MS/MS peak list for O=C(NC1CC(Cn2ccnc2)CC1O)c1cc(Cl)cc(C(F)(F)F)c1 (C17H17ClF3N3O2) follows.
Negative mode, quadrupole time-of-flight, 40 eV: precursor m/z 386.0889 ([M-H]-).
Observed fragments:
masses = np.array([67.030,138.055,138.058,178.988,204.078,206.092,221.993,368.078,384.070,386.088])
heights = np.array([865,28,50,999,67,155,125,127,69,159])
ann = ["C3H3N2-","","C7H8NO2-","C7H3ClF3-","","C10H12N3O2-","","C17H14ClF3N3O-","","C17H16ClF3N3O2-"]
